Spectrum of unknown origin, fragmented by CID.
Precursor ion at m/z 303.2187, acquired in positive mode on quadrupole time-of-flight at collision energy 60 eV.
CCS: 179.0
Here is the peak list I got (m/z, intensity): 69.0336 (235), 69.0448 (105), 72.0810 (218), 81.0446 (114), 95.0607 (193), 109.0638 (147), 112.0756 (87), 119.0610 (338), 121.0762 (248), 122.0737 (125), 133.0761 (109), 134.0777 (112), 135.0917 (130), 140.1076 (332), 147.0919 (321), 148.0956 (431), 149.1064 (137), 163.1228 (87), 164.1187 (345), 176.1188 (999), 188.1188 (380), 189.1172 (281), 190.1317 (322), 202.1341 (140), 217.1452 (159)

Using [M+H]+, the arithmetic 303.2187 - 1.0073 gives 302.2114 Da for M.
Searched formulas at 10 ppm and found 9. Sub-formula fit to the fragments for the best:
C17H26N4O +2.5 ppm, 81%
C15H31N2O2P -2.9 ppm, 63%
C16H31ClN2O -3.5 ppm, 56%
The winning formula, C17H26N4O, shows a +2.5 ppm deviation and RDBE 7.
With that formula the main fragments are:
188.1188 C11H14N3+, loss of C6H13NO
176.1188 C10H14N3+, loss of C7H13NO
164.1187 C9H14N3+, loss of C8H13NO
147.0919 C9H11N2+, loss of C8H16N2O
140.1076 C8H14NO+, loss of C9H13N3
121.0762 C7H9N2+, loss of C10H18N2O
119.0610 C7H7N2+, loss of C10H20N2O
Substructures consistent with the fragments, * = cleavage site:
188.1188 *CCN(*)c1ccnc(C2CCCC2)n1
176.1188 *CN(*)c1ccnc(C2CCCC2)n1
164.1187 *N(*)c1ccnc(C2CCCC2)n1
147.0919 *c1ccnc(C2CCCC2)n1
Solution: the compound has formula C17H26N4O and SMILES CCC1C(=O)N(CC)CCN1c1ccnc(C2CCCC2)n1.
